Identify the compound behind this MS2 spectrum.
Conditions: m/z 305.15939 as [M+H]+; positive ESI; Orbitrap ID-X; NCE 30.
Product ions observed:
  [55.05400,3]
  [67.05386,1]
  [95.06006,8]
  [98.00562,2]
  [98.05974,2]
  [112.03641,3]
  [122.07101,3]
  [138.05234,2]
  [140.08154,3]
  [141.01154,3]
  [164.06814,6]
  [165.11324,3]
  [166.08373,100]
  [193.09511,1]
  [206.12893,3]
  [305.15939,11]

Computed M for [M+H]+: 305.15939 - 1.0073 = 304.1521
There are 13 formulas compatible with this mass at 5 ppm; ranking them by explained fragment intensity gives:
C13H19F3N4O +3.3 ppm, 97%
C11H16N10O +4.1 ppm, 97%
C9H21N8O2P -1.3 ppm, 92%
Both C13H19F3N4O and C11H16N10O annotate the same product ions, yet the formula is C13H19F3N4O (+3.3 ppm, RDBE 5).
Main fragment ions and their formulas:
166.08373 C7H11F3N+, loss of C6H9N3O
164.06814 C7H9F3N+, loss of C6H11N3O
112.03641 C3H5F3N+, loss of C10H15N3O
95.06006 C5H7N2+, loss of C8H13F3N2O
Matched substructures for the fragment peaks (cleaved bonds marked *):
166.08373 *C1CCN(CC(F)(F)F)CC1
164.06814 *C1CCN(CC(F)(F)F)CC1
95.06006 *C(C)n1cccn1
Pretty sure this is CC(C(=O)NC1CCN(CC(F)(F)F)CC1)n1cccn1 - formula checks out as C13H19F3N4O.
Configuration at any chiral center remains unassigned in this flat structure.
